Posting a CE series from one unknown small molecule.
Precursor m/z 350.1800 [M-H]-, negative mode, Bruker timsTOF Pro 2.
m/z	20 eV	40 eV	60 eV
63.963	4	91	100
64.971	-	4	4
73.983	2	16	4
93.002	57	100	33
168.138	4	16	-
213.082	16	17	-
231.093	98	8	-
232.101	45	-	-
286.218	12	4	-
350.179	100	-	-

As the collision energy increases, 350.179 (C19H28NO3S-) gives way to 63.963 (O2S-) as the dominant ion.
1. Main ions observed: 232.101 C10H18NO3S-; 231.093 C10H17NO3S-; 213.082 C10H15NO2S-; 168.138 C10H18NO-; 93.002 C2H5O2S-; 73.983 C2H2OS-; 63.963 O2S-
2. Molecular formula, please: C19H29NO3S
3. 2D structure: c1cc(C)cc(CS(=O)(=O)C(C)C(=O)NC2CCC(C)CC2)c1C
